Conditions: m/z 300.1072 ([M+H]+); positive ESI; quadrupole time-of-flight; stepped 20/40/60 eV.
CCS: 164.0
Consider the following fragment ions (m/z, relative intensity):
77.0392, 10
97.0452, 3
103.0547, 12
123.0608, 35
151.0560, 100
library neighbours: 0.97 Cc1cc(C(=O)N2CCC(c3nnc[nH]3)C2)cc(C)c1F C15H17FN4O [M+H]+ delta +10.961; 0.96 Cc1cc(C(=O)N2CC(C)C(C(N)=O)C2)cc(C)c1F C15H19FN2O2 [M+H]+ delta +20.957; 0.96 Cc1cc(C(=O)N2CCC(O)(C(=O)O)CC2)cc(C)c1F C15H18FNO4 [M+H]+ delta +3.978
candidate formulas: C8H18ClN5O5 (+0.9 ppm), C14H18FNO3S (+2.6 ppm), C12H18ClN5S (+9.3 ppm); 33 CHNOPSFCl formulas within 10 ppm
formula: C14H18FNO3S
precursor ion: C14H19FNO3S+
fragments: 151.0560 C9H8FO+, 123.0608 C8H8F+, 103.0547 C8H7+
smiles: Cc1cc(F)cc(C)c1C(=O)NCC1CCCS1(=O)=O
